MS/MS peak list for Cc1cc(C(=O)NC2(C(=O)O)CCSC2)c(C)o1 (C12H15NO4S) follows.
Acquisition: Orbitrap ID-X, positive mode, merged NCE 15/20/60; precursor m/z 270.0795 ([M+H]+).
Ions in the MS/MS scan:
tall:
123.044
medium:
81.033, 43.018, 53.038, 102.037, 270.079
short:
95.049
